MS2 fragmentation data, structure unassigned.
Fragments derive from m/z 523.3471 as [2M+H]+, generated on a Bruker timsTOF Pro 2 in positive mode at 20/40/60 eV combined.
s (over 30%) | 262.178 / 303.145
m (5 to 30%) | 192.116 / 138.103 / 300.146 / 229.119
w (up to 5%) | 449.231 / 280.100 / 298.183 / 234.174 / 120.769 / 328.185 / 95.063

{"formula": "C12H19N7", "smiles": "Cn1cc(Cn2cc(CN3CCNCC3)nn2)cn1"}
